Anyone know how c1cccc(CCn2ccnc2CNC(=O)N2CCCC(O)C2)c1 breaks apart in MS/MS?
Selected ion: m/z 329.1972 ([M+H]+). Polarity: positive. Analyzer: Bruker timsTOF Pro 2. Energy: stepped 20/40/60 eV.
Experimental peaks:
[77.0392,4] C6H5+
[79.0547,4] C6H7+
[102.0918,3] C5H12NO+
[103.0550,5] C8H7+
[105.0705,45] C8H9+
[185.1086,16] C12H13N2+
[228.1142,100] C13H14N3O+
[329.1983,8] C18H25N4O2+
